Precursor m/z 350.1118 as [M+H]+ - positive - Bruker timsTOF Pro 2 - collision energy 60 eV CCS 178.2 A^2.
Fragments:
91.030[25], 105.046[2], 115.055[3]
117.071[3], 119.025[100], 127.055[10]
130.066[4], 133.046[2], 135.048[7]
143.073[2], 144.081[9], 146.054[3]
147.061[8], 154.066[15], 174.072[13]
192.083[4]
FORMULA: C17H14F3N3O2
PRECURSOR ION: C17H15F3N3O2+
SMILES: N#Cc1cc(C(=O)N2CC(O)CC2c2ccccc2C(F)(F)F)c[nH]1
